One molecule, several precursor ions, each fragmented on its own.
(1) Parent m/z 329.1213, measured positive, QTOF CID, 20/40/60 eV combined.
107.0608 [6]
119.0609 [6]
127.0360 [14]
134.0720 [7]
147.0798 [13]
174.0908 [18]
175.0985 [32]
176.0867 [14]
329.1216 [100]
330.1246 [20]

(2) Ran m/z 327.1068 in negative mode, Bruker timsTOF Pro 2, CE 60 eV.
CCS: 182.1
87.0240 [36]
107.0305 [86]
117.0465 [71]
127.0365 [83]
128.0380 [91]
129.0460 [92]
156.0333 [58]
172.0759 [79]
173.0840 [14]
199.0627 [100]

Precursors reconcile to 328.1140 from 329.1213 as [M+H]+, 328.1141 from 327.1068 as [M-H]-.
Question: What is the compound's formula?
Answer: C17H14F2N4O
Question: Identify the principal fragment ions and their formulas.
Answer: from the [M-H]- precursor, 199.0627 C10H7N4O-; 129.0460 C8H5N2-; 128.0380 C8H4N2-; 127.0365 C7H5F2-; 107.0305 C7H4F-
Question: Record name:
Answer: 2-(3,4-difluorophenyl)-N-[4-(3-methyl-1H-1,2,4-triazol-5-yl)phenyl]acetamide
Question: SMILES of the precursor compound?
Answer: Cc1n[nH]c(-c2ccc(NC(=O)Cc3ccc(F)c(F)c3)cc2)n1
